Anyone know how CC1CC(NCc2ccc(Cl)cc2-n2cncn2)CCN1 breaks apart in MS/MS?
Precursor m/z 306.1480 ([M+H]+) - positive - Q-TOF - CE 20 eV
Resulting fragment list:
98.097 99
192.033 7
209.060 13
289.124 2
306.149 100
